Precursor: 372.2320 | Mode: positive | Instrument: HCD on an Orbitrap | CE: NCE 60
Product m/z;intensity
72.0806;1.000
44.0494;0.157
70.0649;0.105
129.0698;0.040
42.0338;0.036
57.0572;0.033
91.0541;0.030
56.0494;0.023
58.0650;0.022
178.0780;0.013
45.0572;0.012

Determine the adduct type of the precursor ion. [M+H]+
Neutral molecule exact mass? 371.2249
Any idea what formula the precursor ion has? C26H30NO+
Which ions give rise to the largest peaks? 129.0698 C10H9+, 72.0806 C4H10N+, 70.0649 C4H8N+, 44.0494 C2H6N+, 42.0338 C2H4N+
Molecular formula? C26H29NO
What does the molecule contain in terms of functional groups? tertiary amine, benzene ring
Annotated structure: CCC(=C(c1ccccc1)c1ccc(OCCN(C)C)cc1)c1ccccc1
Q: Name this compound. tamoxifen
Reported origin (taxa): Streptomyces nigra, Aspergillus sclerotiorum
